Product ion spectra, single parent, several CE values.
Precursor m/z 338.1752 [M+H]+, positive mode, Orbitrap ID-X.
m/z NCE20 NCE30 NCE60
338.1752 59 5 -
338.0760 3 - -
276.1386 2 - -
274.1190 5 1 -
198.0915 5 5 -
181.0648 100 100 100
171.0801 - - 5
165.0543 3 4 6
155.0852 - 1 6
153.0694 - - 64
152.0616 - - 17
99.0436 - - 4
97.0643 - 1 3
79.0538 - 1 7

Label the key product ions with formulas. 181.0648 C13H9O+; 153.0694 C12H9+; 152.0616 C12H8+. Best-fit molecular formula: C21H23NO3. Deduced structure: O=C(NC1CCC2OCCOC2C1)c1ccc(-c2ccccc2)cc1.
